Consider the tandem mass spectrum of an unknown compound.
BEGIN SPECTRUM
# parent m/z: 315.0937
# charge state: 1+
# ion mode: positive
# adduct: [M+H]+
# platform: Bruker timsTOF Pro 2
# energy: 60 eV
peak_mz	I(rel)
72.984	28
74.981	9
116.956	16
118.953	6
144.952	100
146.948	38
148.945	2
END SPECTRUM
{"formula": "C14H19ClN2O2S", "smiles": "O=C(c1ccc(Cl)s1)N1CCN(C2CCCC2O)CC1"}
